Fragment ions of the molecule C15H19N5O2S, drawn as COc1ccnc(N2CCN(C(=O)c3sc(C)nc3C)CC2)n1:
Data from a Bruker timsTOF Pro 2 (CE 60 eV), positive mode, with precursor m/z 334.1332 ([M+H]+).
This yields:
Big peaks, over 30%: 140.017 [C6H6NOS+],112.022 [C5H6NS+],70.995
Mid-size peaks, 5 to 30%: 114.018
